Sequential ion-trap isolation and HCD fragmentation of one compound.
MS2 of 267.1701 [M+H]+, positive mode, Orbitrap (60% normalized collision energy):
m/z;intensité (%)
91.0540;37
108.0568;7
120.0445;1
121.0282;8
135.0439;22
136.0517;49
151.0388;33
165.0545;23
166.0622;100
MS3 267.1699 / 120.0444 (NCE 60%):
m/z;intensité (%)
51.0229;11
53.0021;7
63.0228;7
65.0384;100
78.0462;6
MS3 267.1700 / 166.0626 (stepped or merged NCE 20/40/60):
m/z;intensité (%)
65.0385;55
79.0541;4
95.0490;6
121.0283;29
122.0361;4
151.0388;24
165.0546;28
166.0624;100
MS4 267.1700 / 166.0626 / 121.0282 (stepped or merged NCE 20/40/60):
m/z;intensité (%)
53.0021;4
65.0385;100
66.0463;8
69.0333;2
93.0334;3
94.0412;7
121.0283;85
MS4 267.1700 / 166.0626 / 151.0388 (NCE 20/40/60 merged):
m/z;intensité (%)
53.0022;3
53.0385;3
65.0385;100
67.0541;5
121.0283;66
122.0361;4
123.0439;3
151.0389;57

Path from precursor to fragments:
C14H23N2O3+, minus C5H13N2 gives C9H10O3+, minus C2H5O gives C7H5O2+
C14H23N2O3+, minus C5H13N2 gives C9H10O3+, minus CH3 gives C8H7O3+
Formula: C14H22N2O3
Name: Trimetazidine
Smiles: COc1ccc(CN2CCNCC2)c(OC)c1OC
